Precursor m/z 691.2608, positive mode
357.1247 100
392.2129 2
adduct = [2M+Na]+
neutral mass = 334.1351
formula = C17H22N2O3S
instrument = Bruker timsTOF Pro 2
collision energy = 20/40 eV combined
ccs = 266.6
